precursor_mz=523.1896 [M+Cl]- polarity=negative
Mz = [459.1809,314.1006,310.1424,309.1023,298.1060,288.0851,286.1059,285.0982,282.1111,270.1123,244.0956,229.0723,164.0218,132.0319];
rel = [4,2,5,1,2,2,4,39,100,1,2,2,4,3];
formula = C23H32N6O4S
class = Benzene and substituted derivatives / Benzenesulfonamides
name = 2-[2-ethoxy-5-(4-ethylpiperazin-1-yl)sulfonylphenyl]-5-methyl-7-propyl-1H-imidazo[5,1-f][1,2,4]triazin-4-one
smiles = c1(C)nc(CCC)n2[nH]c(-c3cc(S(=O)(=O)N4CCN(CC)CC4)ccc3OCC)nc(=O)c12
instrument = Orbitrap ID-X
collision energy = NCE 60
